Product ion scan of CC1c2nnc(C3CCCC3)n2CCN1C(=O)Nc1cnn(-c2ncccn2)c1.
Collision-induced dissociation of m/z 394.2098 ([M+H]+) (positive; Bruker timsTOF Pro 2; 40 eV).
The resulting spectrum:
70.0658 6 C4H8N+
138.1029 8 C7H12N3+
164.1185 58 C9H14N3+
188.0571 33 C8H6N5O+
205.1452 2 C11H17N4+
207.1606 100 C11H19N4+
233.1399 13 C12H17N4O+
394.2102 11 C19H24N9O+
CCS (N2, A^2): 197.1
